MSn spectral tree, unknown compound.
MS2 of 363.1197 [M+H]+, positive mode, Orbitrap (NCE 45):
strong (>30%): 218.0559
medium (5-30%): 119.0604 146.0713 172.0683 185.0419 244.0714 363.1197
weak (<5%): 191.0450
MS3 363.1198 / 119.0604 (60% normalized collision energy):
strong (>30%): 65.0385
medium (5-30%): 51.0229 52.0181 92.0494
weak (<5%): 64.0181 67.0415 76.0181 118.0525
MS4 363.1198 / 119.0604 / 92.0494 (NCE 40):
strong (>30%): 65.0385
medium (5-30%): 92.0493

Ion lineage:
C16H17F2N6S+, minus C9H10F2N4S gives C7H7N2+, minus CHN gives C6H6N+
formula: C16H16F2N6S
smiles: CSc1nc(C(F)F)cc(N2CCN(c3ccc(C#N)nc3)CC2)n1
